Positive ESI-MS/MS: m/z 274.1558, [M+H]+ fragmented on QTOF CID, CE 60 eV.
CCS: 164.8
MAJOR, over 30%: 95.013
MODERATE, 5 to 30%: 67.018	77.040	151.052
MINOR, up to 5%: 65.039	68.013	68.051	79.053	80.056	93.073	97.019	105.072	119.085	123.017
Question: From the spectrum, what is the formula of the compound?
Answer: C15H19N3O2
Question: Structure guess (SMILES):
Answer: C12CC=CCC1CN(C(=O)c1ccc(=O)n(CC)n1)C2
